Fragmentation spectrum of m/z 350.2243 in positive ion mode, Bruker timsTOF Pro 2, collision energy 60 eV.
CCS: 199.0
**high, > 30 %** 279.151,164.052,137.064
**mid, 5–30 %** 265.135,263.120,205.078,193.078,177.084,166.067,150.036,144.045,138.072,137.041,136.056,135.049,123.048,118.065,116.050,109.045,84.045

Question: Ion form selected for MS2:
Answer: [M+H]+
Question: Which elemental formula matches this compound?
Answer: C19H28FN3O2
Question: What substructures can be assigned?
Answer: amide, tertiary amine, aniline nitrogen, benzene ring, piperazine, morpholine, aryl fluoride
Question: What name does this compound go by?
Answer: 4-[4-(4-ethylpiperazin-1-yl)-3-fluorobenzoyl]-2,6-dimethylmorpholine
Question: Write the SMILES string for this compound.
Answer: CCN1CCN(c2ccc(C(=O)N3CC(C)OC(C)C3)cc2F)CC1
